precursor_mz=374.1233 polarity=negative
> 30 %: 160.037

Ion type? [M-H]-
Neutral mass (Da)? 375.1307
Suggest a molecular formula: C18H16F3N5O
What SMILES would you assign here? c1cc(NC(=O)NCc2cc(-c3cccnc3)nn2C)ccc1C(F)(F)F
Instrument: Orbitrap ID-X
Collision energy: NCE 30%
